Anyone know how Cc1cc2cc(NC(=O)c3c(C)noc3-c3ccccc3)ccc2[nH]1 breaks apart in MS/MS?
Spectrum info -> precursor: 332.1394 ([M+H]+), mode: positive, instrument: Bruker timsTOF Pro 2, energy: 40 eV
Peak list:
strong (>30%): 105.0340
medium (5-30%): 77.0391 [C6H5+] 145.0766 [C9H9N2+] 160.0766 [C10H10NO+] 186.0559 [C11H8NO2+]
weak (<5%): 91.0549 117.0580 [C8H7N+] 118.0655 [C8H8N+] 130.0657 [C9H8N+] 132.0811 [C9H10N+]
Ion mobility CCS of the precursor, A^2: 181.2
